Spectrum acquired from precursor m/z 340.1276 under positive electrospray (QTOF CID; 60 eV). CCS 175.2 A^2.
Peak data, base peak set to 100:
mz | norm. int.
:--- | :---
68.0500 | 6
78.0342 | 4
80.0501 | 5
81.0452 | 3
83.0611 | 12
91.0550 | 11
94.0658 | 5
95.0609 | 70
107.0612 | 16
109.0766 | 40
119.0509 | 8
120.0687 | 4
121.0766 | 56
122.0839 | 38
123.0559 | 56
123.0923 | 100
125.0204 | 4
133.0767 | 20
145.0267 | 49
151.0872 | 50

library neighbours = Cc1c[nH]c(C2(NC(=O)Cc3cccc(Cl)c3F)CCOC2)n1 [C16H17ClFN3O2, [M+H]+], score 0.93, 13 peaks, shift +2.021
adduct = [M+H]+
neutral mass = 339.1195
candidate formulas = C12H26N3O2PS2 (-0.2 ppm), C16H16F3N3O2 (+2.5 ppm), C13H20ClF6N (+4.4 ppm); 64 CHNOPSFCl formulas within 10 ppm
formula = C16H16F3N3O2
precursor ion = C16H17F3N3O2+
fragments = 145.0267 C7H4F3+; 122.0839 C7H10N2+; 95.0609 C5H7N2+; 83.0611 C4H7N2+; 68.0500 C4H6N+
smiles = Cc1c[nH]c(C2(NC(=O)Cc3cc(F)c(F)cc3F)CCOC2)n1
